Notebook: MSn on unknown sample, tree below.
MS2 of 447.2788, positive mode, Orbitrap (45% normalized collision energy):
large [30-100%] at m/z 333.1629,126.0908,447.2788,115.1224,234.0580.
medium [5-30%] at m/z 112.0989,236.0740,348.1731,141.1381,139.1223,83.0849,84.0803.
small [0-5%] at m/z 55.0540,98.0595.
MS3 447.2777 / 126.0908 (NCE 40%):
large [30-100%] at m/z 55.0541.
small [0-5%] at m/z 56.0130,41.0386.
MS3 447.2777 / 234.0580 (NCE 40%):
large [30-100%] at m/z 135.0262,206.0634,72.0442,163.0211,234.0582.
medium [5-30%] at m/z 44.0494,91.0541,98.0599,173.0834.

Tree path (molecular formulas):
C24H39N4O2S+, minus C17H27N3OS gives C7H12NO+
C24H39N4O2S+, minus C12H27N3 gives C12H12NO2S+
Fragmented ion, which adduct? [M+H]+. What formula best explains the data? C24H38N4O2S. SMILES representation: CCN1CCN(CCNC(=O)C2CCc3sc(C(=O)N4CCC(C)CC4)cc3C2)CC1.
